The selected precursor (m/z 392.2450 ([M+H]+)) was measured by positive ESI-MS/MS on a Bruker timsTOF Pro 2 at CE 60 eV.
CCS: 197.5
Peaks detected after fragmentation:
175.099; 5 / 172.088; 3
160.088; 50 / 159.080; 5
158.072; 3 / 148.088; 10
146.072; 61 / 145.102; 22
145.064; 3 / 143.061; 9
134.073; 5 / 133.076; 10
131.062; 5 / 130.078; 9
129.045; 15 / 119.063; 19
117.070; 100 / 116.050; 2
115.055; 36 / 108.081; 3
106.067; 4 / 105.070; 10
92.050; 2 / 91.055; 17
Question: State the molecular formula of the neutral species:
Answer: C23H29N5O
Question: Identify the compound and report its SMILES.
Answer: Cc1ccccc1C1(C(=O)N2CC3(CN(C)CC3c3ccnc(N)n3)C2)CCC1
Question: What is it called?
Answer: 4-{6-methyl-2-[1-(2-methylphenyl)cyclobutanecarbonyl]-2,6-diazaspiro[3.4]octan-8-yl}pyrimidin-2-amine
